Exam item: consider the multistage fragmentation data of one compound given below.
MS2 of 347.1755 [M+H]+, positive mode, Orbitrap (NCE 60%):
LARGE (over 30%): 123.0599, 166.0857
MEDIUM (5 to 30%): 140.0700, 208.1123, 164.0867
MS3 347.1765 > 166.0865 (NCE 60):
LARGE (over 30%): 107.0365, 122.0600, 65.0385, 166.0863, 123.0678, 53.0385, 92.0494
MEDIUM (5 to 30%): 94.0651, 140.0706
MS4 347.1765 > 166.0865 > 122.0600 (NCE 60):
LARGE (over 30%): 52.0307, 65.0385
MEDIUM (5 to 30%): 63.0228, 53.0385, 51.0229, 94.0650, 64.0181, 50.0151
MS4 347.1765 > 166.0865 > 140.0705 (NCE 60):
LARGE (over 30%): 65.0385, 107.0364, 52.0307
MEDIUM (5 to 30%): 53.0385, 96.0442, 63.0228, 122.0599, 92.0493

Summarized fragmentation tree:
C19H24FN2O3+ -(C10H12FNO)-> C9H12NO2+ -(C2H4O)-> C7H8NO+
C19H24FN2O3+ -(C10H12FNO)-> C9H12NO2+ -(C2H2)-> C7H10NO2+
FORMULA: C19H23FN2O3
SMILES: COc1cc(C)n(CCNC(=O)CCc2ccc(F)c(C)c2)c(=O)c1
